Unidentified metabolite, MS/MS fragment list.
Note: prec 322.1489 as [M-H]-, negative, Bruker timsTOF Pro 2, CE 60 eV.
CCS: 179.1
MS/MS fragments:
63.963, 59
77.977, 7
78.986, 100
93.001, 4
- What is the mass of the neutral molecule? 323.1555
- Looking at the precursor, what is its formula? C17H24NO3S-
- Give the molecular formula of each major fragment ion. 93.001 C2H5O2S-, 78.986 CH3O2S-, 77.977 CH2O2S-, 63.963 O2S-
- The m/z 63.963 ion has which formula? O2S-
- Identify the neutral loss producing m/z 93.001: C15H19NO
- Molecular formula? C17H25NO3S
- Rings/DBs: 6
- Substructure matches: amide; benzene ring
- Canonical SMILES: CC(C)CS(=O)(=O)CC(=O)NC1CCCCc2ccccc21
